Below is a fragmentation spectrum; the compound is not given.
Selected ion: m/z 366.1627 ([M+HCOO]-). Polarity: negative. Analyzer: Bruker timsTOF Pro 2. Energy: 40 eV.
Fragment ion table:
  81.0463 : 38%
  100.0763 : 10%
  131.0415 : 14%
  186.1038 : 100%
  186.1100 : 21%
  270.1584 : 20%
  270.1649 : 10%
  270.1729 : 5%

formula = C17H21F2N3O
smiles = N(C(=O)CCCC)C(Cc1nccn1C(F)F)c1ccccc1
